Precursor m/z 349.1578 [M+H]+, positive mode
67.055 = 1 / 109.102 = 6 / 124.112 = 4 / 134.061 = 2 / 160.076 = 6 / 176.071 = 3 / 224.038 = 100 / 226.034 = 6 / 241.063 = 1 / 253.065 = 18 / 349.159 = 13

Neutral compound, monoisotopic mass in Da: 348.1508
From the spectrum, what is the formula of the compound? C18H24N2O3S
Which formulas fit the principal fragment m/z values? 253.065 C11H13N2O3S+; 224.038 C10H10NO3S+; 160.076 C10H10NO+; 124.112 C8H14N+; 109.102 C8H13+
What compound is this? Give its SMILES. CC(=O)N1CCc2cc(S(=O)(=O)NCCC3=CCCCC3)ccc21
Instrument: Bruker timsTOF Pro 2
Collision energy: 20 eV
Collision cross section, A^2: 183.8
